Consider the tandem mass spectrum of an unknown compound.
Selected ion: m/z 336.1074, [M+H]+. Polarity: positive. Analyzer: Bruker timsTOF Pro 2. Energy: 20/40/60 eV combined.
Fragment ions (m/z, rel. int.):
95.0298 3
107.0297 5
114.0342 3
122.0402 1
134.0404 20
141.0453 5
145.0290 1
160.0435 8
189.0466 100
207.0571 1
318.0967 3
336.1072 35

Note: [M+H]+ assumed; M = 336.1074 - 1.0073 = 335.1001 Da.
Of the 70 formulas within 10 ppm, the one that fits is C15H12F3N5O (+2.2 ppm, RDBE 11).
How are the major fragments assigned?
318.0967 C15H11F3N5+, loss of water (H2O)
189.0466 C10H6FN2O+, loss of C5H7F2N3
141.0453 C9H5N2+, loss of C6H8F3N3O
Structural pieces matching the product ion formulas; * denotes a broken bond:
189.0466 *C(=O)c1ccn(-c2ccccc2F)n1
141.0453 *c1ccn(-c2ccccc2*)n1
Compound: O=C(Nc1cnn(CC(F)F)c1)c1ccn(-c2ccccc2F)n1; Formula: C15H12F3N5O
